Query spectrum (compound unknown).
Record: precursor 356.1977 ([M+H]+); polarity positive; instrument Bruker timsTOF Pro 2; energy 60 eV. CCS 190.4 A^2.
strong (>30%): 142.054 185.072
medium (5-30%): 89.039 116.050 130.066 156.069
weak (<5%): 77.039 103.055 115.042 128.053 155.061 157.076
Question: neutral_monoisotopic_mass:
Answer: 355.1896
Question: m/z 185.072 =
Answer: C11H9N2O+
Question: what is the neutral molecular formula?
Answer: C20H25N3O3
Question: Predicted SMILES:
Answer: Cc1cc(C(=O)N2CC(C)OC3(CCOCC3)C2)nn1-c1ccccc1
